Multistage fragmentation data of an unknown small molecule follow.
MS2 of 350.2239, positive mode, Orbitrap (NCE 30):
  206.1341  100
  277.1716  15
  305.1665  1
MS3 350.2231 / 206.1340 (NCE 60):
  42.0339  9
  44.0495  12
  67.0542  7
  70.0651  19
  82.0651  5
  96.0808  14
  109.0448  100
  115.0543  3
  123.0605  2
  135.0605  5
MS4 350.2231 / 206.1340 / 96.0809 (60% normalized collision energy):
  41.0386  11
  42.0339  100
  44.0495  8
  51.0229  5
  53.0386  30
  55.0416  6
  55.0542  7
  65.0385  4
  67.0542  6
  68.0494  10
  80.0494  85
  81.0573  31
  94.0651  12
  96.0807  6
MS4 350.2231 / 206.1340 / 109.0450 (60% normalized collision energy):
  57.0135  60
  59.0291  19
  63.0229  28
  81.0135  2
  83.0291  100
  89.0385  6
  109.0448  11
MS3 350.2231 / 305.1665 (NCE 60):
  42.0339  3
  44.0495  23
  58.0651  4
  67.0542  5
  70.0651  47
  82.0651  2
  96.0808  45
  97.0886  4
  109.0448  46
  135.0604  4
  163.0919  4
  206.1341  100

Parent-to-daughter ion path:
C19H29FN3O2+, minus C6H12N2O2 gives C13H17FN+, minus C7H7F gives C6H10N+
C19H29FN3O2+, minus C6H12N2O2 gives C13H17FN+, minus C6H11N gives C7H6F+
C19H29FN3O2+, minus C2H7N gives C17H22FN2O2+
Q: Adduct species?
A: [M+H]+
Q: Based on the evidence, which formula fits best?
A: C19H28FN3O2
Q: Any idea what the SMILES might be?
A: CC(NC(=O)CN1CCC(Cc2cccc(F)c2)CC1)C(=O)N(C)C
